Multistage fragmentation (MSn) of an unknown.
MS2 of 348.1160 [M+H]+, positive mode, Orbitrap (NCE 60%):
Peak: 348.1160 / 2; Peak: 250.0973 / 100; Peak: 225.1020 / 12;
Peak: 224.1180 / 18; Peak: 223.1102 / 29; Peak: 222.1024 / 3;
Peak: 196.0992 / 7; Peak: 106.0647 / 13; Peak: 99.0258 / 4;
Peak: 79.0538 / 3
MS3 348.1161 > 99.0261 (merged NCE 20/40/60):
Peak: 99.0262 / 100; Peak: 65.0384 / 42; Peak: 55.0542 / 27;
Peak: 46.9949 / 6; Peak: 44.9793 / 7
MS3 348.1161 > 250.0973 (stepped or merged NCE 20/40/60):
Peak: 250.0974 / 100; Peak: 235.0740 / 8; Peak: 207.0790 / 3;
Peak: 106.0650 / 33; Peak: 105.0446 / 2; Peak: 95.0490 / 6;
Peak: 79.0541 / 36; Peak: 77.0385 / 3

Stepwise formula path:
C20H18N3OS+ -(C15H11N3O)-> C5H7S+
C20H18N3OS+ -(C5H6S)-> C15H12N3O+
Formula	C20H17N3OS
Smiles	O=C(Cc1cccs1)Nc1ccc(-c2nc3ccc(C)cc3[nH]2)cc1
